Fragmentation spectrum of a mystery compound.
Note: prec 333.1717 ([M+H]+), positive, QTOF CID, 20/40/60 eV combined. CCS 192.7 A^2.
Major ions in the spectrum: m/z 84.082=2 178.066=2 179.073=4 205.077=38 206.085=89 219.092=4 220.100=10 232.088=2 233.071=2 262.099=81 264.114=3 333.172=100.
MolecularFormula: C20H20N4O. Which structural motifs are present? amide; tertiary amine; benzene ring; pyridine. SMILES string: CN(C)C1CN(C(=O)c2cc(-c3ccncc3)nc3ccccc23)C1.
